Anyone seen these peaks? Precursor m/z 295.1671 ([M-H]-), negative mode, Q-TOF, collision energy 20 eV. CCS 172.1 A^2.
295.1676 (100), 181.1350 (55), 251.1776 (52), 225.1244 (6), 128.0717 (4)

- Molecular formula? C15H24N2O4
- What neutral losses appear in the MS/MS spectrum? CO2 (carbon dioxide) to 251.1776
- Groups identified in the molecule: carboxylic acid, amide, piperidine, pyrrolidine
- In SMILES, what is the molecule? CCCC(=O)N1CCCC1C(=O)N1CCCC(C(=O)O)C1
